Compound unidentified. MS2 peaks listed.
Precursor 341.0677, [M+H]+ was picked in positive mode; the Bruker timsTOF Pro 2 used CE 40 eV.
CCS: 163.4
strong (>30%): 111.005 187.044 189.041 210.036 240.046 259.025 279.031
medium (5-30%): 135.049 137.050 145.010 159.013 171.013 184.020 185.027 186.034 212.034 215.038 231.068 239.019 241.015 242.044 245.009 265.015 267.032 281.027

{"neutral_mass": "340.0602", "precursor_ion": "C13H14ClF4N2O2+", "fragments": "279.031 C11H8ClF4N2+; 265.015 C10H6ClF4N2+; 259.025 C11H7ClF3N2+; 245.009 C10H5ClF3N2+; 240.046 C11H10ClFN2O+; 215.038 C12H8ClN2+; 187.044 C8H9ClFN2+; 111.005 C3H2F3O+", "formula": "C13H13ClF4N2O2", "rdbe": "6", "groups": "amide, aniline nitrogen, benzene ring, morpholine, trifluoromethyl, aryl fluoride, aryl chloride", "smiles": "C(C(=O)Nc1ccc(Cl)c(F)c1N1CCOCC1)C(F)(F)F"}
